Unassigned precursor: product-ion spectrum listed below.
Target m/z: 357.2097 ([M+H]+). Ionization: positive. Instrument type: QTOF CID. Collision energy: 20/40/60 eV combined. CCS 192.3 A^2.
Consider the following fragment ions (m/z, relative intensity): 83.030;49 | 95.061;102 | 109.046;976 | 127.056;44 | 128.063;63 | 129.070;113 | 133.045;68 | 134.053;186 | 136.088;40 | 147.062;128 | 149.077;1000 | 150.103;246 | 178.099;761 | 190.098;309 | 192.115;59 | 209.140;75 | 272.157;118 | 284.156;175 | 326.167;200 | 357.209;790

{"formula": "C20H25FN4O", "smiles": "CN1C(=O)CCC(NC2CC(c3cccc(F)c3)C2)C1c1ccnn1C"}
